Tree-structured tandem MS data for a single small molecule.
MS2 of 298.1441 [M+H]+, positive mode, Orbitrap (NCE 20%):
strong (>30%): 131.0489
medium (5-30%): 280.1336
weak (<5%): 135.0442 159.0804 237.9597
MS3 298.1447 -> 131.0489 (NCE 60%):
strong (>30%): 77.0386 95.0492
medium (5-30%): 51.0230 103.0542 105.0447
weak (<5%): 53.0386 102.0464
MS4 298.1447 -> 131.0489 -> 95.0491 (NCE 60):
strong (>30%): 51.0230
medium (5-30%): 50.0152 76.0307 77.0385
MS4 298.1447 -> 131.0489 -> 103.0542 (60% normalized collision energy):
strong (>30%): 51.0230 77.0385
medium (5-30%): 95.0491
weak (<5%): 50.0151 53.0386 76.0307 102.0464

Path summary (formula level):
C18H20NO3+ -(C9H13NO2)-> C9H7O+ -(C3)-> C6H7O+
C18H20NO3+ -(C9H13NO2)-> C9H7O+ -(CO)-> C8H7+
FORMULA: C18H19NO3
CLASS: Phenylpropanoids and polyketides > Cinnamic acids and derivatives > Cinnamic acid amides
NAME: (-)-aegeline
SMILES: COc1ccc(C(O)CNC(=O)C=Cc2ccccc2)cc1
REPORTED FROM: Aegle marmelos, Zanthoxylum coriaceum, among others
